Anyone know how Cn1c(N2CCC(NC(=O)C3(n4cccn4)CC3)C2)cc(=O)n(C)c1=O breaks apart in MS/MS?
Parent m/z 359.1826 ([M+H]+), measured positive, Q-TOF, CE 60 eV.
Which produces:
107.0611 100 C6H7N2+
151.0871 53 C8H11N2O+
80.0501 50 C5H6N+
94.0658 46 C6H8N+
82.0290 46 C4H4NO+
123.0927 22 C7H11N2+
84.0453 17 C4H6NO+
95.0605 17 C5H7N2+
